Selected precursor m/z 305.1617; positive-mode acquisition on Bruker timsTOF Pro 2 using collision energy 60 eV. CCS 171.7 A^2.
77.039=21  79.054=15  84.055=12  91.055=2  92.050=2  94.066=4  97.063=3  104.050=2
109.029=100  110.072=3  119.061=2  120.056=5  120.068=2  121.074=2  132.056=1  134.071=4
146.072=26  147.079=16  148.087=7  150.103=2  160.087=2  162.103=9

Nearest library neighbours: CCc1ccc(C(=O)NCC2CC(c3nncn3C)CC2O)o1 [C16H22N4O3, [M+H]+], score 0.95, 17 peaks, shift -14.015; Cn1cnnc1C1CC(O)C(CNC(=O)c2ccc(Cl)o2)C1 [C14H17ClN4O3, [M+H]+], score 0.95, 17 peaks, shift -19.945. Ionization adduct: [M+H]+. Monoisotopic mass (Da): 304.1535. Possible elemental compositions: C15H20N4O3 (+2.9 ppm), C14H25ClN2O3 (-3.1 ppm), C11H24F3N2O2P (+5.5 ppm), C14H24O7 (+7.3 ppm); 21 CHNOPSFCl formulas within 10 ppm. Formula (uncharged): C15H20N4O3. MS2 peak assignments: 146.072 C8H8N3+, 109.029 C6H5O2+, 77.039 C6H5+. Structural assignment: Cc1ccc(C(=O)NCC2CC(c3nncn3C)CC2O)o1.
